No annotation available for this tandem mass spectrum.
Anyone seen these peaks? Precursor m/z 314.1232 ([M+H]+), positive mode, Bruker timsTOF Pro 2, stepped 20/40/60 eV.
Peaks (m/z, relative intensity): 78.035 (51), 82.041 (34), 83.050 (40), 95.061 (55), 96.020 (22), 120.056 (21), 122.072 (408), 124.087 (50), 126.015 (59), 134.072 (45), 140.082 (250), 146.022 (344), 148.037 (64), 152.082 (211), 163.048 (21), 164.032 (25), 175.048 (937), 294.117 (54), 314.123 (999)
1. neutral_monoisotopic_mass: 313.1150
2. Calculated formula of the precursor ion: C13H15F3N5O+
3. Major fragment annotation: 175.048 C7H6F3N2+, 146.022 C6H3F3N+, 122.072 C6H8N3+
4. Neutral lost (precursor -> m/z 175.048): C6H9N3O
5. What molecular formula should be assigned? C13H14F3N5O
6. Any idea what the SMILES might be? FC(F)(F)c1ccc(NCC2CCOC2c2ncn[nH]2)nc1
7. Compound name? N-{[(2S,3S)-2-(1H-1,2,4-triazol-5-yl)oxolan-3-yl]methyl}-5-(trifluoromethyl)pyridin-2-amine
